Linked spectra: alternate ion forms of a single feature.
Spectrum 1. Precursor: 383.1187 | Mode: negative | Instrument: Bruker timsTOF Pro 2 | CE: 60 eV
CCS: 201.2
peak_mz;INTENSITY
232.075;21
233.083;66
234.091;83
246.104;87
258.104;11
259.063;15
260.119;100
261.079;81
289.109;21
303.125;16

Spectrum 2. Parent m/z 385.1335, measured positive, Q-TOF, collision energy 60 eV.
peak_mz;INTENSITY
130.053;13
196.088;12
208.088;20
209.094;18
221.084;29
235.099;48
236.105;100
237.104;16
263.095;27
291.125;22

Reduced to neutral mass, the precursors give 384.1260 from 383.1187 as [M-H]-, 384.1262 from 385.1335 as [M+H]+.
What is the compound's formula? C19H20N4O3S. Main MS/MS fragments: from the [M+H]+ precursor, 291.125 C17H15N4O+; 235.099 C14H11N4+; 130.053 C8H6N2+. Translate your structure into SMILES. CC(C)C(=O)Nc1ccc(Nc2ncnc3ccc(S(C)(=O)=O)cc23)cc1.
